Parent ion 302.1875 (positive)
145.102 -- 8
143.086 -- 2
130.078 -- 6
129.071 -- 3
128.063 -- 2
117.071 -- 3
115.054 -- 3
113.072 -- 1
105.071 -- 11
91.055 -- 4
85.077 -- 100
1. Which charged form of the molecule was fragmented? [M+H]+
2. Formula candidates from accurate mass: C14H24FN3O3 (+0.2 ppm), C16H28ClNO2 (-2.1 ppm), C17H23N3O2 (+4.0 ppm), C10H20FN9O (+9.1 ppm); 17 CHNOPSFCl formulas within 10 ppm
3. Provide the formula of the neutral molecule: C17H23N3O2
4. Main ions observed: 145.102 C11H13+, 130.078 C10H10+, 129.071 C10H9+, 117.071 C9H9+, 105.071 C8H9+, 91.055 C7H7+, 85.077 C4H9N2+
5. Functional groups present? amide, lactam, secondary amine, benzene ring, piperazine, pyrrolidine
6. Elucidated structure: Cc1ccccc1C1CCCN1C(=O)CN1CCNCC1=O
7. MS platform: Bruker timsTOF Pro 2
8. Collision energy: 60 eV
